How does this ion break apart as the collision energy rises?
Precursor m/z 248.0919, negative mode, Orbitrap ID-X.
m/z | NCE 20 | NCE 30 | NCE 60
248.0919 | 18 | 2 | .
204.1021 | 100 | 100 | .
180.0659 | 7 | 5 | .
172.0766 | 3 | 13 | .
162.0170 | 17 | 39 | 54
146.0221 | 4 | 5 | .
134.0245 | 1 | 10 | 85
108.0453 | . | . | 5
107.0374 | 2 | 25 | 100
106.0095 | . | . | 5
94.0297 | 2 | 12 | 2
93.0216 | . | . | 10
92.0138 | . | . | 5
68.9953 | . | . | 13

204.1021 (C12H14NO2-) is most intense at low collision energy but is overtaken by 107.0374 (C6H5NO-) at high collision energy.
Adduct: [M-H]-
Fragments: 204.1021 C12H14NO2-, 172.0766 C11H10NO-, 134.0245 C7H4NO2-, 107.0374 C6H5NO-, 94.0297 C5H4NO-
Formula: C13H15NO4
Smiles: COc1ccccc1N1CC(C(=O)O)CCC1=O
